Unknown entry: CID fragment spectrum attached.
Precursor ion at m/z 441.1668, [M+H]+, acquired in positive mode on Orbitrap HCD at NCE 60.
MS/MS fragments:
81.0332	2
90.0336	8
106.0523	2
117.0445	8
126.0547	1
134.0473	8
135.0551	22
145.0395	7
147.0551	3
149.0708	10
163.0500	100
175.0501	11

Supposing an [M+H]+ ion, M works out to 441.1668 - 1.0073 = 440.1595 Da.
My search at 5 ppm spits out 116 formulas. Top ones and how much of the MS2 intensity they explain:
C16H21F5N6O3 0.0 ppm, 100%
C20H25FN2O8 +0.1 ppm, 100%
C24H20N6O3 -0.4 ppm, 100%
C24H28N2O2S2 +0.7 ppm, 100%
C16H24N8O5S +1.1 ppm, 100%
Tied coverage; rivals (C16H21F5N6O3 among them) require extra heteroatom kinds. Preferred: C24H20N6O3, -0.4 ppm, RDBE 18.
Assigned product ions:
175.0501 C9H7N2O2+, loss of C15H14N4O
163.0500 C8H7N2O2+, loss of C16H14N4O
149.0708 C8H9N2O+, loss of C16H12N4O2
135.0551 C7H7N2O+, loss of C17H14N4O2
134.0473 C7H6N2O+, loss of C17H15N4O2
Explained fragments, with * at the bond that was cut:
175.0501 *C(=O)c1cnc2cc(OC)ccn12
163.0500 *Oc1ccn2c(C(*)=O)cnc2c1
149.0708 *c1cnc2cc(OC)ccn12
135.0551 *Oc1ccn2c(*)cnc2c1
Assigned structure COc1ccn2c(C(=O)Nc3ccc(NC(=O)c4cc5ccccn5n4)cc3C)cnc2c1; molecular formula C24H20N6O3.
